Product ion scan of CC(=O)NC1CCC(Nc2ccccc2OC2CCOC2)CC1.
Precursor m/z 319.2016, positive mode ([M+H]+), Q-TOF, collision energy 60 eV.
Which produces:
77.0389   12
79.0545   49
81.0701   100
92.0498   12
98.0968   47
110.0602   17
120.0447   10
134.0603   10
CCS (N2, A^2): 172.9
